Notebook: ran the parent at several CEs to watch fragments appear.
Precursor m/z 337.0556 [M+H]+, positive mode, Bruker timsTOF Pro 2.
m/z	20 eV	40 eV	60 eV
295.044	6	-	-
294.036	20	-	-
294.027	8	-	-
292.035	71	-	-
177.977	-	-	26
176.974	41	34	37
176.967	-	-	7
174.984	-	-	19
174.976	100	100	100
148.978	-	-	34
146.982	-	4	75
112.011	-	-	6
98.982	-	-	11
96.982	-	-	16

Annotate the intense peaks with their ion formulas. 294.036 C14H9ClF2N2O+, 292.035 C15H9ClF2NO+, 174.976 C7H2ClF2O+, 146.982 C6H2ClF2+
Neutral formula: C16H11ClF2N2O2
Compound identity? (2S)-1-(3-chloro-2,4-difluorobenzoyl)-2,3-dihydro-1H-indole-2-carboxamide
Canonical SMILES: NC(=O)C1Cc2ccccc2N1C(=O)c1ccc(F)c(Cl)c1F
